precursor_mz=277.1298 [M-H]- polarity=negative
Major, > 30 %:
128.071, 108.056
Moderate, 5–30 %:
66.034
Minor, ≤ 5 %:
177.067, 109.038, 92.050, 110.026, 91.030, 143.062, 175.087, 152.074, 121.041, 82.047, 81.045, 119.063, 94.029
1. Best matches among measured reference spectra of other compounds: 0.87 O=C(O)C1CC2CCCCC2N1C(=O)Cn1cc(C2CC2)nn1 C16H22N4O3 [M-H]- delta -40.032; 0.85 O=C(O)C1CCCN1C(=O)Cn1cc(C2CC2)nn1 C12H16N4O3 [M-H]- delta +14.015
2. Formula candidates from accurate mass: C8H19ClN8O (+0.1 ppm), C8H18F4N4O2 (+1.8 ppm), C13H18N4O3 (-2.9 ppm), C12H23ClN2O3 (-9.5 ppm), C14H16F2N4 (+10.0 ppm); 15 CHNOPSFCl formulas within 10 ppm
3. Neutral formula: C13H18N4O3
4. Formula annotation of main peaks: 128.071 C6H10NO2-, 108.056 C5H6N3-, 92.050 C6H6N-, 66.034 C4H4N-
5. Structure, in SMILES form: C1CCN(C(=O)Cn2cc(C3CC3)nn2)C(C(=O)O)C1
6. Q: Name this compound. 1-[2-(4-cyclopropyl-1H-1,2,3-triazol-1-yl)acetyl]piperidine-2-carboxylic acid
7. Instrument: Bruker timsTOF Pro 2
8. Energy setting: 60 eV
9. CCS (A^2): 170.0
